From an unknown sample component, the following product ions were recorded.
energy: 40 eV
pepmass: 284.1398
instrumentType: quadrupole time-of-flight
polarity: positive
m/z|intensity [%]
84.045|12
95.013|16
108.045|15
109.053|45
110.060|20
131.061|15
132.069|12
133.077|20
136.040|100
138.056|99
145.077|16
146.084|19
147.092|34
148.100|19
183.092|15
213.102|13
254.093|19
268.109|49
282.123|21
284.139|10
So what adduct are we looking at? [M+H]+. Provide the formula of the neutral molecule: C16H17N3O2. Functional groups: amide; aniline nitrogen; benzene ring; pyridine. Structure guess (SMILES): CN1CCN(C(=O)c2ccc(=O)n(C)c2)c2ccccc21.
